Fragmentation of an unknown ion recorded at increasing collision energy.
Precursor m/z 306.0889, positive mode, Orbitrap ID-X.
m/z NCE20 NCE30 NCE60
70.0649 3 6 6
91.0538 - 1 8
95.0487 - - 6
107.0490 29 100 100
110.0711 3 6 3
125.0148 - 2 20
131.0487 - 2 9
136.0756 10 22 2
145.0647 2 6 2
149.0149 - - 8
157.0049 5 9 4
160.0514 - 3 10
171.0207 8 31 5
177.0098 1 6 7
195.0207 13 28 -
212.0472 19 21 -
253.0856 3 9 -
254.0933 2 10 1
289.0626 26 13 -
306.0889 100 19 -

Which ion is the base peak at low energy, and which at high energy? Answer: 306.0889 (C16H17ClNO3+) and 107.0490 (C7H7O+), respectively.
{"adduct": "[M+H]+", "fragments": "289.0626 C16H14ClO3+, 212.0472 C10H11ClNO2+, 195.0207 C10H8ClO2+, 171.0207 C8H8ClO2+, 160.0514 C7H11ClNO+, 136.0756 C8H10NO+, 125.0148 C7H6Cl+, 107.0490 C7H7O+", "formula": "C16H16ClNO3", "name": "fenoldopam", "smiles": "Oc1cc2c(c(Cl)c1O)CCNCC2c1ccc(O)cc1"}
